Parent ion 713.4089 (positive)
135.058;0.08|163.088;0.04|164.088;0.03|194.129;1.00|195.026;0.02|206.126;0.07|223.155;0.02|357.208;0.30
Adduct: [2M+H]+. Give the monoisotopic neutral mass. 356.2012. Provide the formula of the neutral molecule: C20H25FN4O. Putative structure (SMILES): CN1C(=O)CCC(CNC2CCc3c(F)cccc32)C1c1cnn(C)c1. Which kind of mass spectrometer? Bruker timsTOF Pro 2. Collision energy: 20/40/60 eV combined. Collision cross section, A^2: 266.4.
